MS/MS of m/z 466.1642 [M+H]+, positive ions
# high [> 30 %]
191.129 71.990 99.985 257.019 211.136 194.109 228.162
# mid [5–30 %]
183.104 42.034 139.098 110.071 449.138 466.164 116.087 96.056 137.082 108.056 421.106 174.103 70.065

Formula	C20H22F3N7OS
Fragments	228.162 C10H19FN5+; 211.136 C10H16FN4+; 194.109 C10H13FN3+; 191.129 C10H15N4+; 183.104 C8H12FN4+
Rdbe	12
Class	Organoheterocyclic compounds > Azoles > Thiazoles
Groups	amide; primary amine; benzene ring; pyrazole; thiazole; aryl fluoride
Smiles	Cn1ncc(NC(=O)c2nc(-c3c(F)cccc3F)sc2N)c1N1CCC(N)C(F)CC1
Instrument	Orbitrap ID-X, MSn scans merged into one pseudo-MS2
Collision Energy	NCE 20/30/40/60 merged
